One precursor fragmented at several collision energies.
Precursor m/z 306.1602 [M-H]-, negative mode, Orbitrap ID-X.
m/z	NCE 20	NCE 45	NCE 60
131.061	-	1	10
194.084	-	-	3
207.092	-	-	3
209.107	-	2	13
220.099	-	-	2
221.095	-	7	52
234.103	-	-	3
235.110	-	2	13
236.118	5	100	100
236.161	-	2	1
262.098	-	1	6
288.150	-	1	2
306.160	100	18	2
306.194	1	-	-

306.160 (C19H20N3O-) dominates at low energy and 236.118 (C15H14N3-) at high energy.
{"formula": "C19H21N3O", "smiles": "CCCC(=O)Nc1cc(-c2nc3ccc(C)cc3[nH]2)ccc1C", "name": "N-[2-METHYL-5-(6-METHYL-1H-1,3-BENZODIAZOL-2-YL)PHENYL]BUTANAMIDE"}
